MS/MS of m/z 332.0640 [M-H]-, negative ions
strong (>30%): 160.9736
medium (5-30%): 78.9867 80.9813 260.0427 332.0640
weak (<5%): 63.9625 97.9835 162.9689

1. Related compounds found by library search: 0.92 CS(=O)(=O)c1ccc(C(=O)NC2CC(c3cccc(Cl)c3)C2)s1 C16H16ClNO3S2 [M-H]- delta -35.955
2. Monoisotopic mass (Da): 333.0705
3. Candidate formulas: C13H19NO5S2 (+2.4 ppm), C16H16ClN3OS (+3.0 ppm), C15H16N3O2PS (+3.6 ppm), C13H14ClF2N3O3 (+6.3 ppm); 82 CHNOPSFCl formulas within 10 ppm
4. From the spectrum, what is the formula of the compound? C13H19NO5S2
5. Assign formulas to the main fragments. 260.0427 C10H14NO3S2-, 160.9736 C5H5O2S2-, 80.9813 C4HS-
6. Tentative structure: CC(C)CN(CCC(=O)O)C(=O)c1ccc(S(C)(=O)=O)s1
7. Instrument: Bruker timsTOF Pro 2
8. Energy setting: 20/40/60 eV combined
9. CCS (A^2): 177.1
